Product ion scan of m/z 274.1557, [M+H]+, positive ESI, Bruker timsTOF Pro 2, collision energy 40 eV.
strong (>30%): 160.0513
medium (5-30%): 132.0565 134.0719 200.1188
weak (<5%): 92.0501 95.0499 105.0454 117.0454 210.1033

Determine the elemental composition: C15H19N3O2
Which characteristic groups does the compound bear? amide; benzene ring; imidazole
Annotated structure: CCOC1(C(=O)Nc2nc3ccccc3[nH]2)CCCC1
